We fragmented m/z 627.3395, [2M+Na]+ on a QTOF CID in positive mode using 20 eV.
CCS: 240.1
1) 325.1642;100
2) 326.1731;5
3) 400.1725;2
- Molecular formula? C16H22N4O2
